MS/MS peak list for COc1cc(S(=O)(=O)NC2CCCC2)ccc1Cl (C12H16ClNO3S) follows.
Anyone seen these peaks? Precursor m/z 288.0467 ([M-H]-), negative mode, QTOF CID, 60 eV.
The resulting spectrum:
> 30 %: 153.012 125.988 [C6H3ClO-] | 5–30 %: 153.016 141.982 118.029 97.993 89.026
